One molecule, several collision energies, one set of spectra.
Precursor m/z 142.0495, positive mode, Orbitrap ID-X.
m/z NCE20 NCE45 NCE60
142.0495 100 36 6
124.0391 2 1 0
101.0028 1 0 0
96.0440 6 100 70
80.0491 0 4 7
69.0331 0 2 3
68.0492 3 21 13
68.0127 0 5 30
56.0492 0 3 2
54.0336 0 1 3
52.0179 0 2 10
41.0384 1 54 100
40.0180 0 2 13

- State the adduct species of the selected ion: [M+H]+
- What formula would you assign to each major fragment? 96.0440 C5H6NO+; 68.0492 C4H6N+; 68.0127 C3H2NO+; 40.0180 C2H2N+
- Which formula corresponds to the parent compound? C6H7NO3
- Annotated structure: CCc1nc(C(=O)O)co1
